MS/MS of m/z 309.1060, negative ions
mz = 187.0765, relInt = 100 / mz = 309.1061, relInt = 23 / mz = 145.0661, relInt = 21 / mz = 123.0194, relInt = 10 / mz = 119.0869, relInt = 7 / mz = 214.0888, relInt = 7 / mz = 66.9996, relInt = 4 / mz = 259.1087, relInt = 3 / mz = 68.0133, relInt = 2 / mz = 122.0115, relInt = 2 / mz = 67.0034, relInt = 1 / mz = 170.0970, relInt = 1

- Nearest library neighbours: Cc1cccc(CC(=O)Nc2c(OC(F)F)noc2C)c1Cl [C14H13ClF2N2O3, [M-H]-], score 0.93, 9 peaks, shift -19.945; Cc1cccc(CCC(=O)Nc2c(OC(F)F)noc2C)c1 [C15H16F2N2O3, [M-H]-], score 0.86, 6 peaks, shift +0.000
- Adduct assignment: [M-H]-
- Which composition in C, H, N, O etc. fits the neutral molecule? C15H16F2N2O3
- Assigned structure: c1(C)ccc(C)cc1CC(=O)Nc1c(OC(F)F)noc1C
- Which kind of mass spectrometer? Bruker timsTOF Pro 2
- Energy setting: 20 eV
- CCS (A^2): 167.3
